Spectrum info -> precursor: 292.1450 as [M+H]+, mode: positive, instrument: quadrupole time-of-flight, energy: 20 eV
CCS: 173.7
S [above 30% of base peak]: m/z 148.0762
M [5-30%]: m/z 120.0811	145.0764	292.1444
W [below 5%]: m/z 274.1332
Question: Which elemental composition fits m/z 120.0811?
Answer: C8H10N+
Question: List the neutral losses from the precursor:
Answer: H2O (water) to 274.1332
Question: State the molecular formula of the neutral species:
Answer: C18H17N3O
Question: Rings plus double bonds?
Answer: 12
Question: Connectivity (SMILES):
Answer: O=C(CCCc1ccccn1)Nc1cnc2ccccc2c1
